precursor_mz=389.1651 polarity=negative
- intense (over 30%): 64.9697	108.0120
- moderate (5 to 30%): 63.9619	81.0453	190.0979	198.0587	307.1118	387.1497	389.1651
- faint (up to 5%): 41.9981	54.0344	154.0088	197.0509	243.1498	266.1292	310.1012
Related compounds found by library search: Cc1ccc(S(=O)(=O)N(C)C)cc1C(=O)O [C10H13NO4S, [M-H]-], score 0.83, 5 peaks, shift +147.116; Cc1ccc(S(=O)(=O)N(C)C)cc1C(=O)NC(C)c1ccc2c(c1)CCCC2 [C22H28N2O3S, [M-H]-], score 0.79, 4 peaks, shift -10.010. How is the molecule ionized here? [M-H]-. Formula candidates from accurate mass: C19H26N4O3S (-0.5 ppm), C20H32Cl2O3 (-1.2 ppm), C15H29ClF2N2O5 (-2.4 ppm), C12H32ClN6O2PS (-2.5 ppm), C18H30O7S (+3.0 ppm); 52 CHNOPSFCl formulas within 5 ppm. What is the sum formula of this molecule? C19H26N4O3S. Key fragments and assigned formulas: 198.0587 C9H12NO2S-; 108.0120 C2H6NO2S-; 81.0453 C4H5N2-; 64.9697 HO2S-; 63.9619 O2S-. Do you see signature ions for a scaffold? 41.9981 = cyanate. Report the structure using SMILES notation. CCNS(=O)(=O)c1ccc(C)c(C(=O)N2CCCCC2c2ccnn2C)c1. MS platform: Orbitrap ID-X. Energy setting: NCE 45.
